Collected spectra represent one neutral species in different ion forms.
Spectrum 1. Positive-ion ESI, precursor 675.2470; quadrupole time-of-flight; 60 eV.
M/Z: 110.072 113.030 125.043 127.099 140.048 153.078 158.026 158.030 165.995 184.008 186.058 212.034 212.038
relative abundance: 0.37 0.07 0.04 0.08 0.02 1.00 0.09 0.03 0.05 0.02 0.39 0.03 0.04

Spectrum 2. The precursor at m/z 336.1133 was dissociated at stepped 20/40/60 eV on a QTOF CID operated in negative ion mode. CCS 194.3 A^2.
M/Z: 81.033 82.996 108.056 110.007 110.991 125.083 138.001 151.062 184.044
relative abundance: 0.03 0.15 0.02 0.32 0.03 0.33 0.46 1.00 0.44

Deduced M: 337.1199 from 675.2470 as [2M+H]+; 337.1206 from 336.1133 as [M-H]-.
Identify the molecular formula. C14H19N5O3S
Fragment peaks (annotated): from the [2M+H]+ precursor, 165.995 C7H4NO2S+; 158.026 C6H8NO2S+; 153.078 C6H9N4O+; 127.099 C5H11N4+; 110.072 C5H8N3+
Resolved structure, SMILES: CCOC(=O)c1sc(NC(=O)NCCCc2nc[nH]n2)cc1C
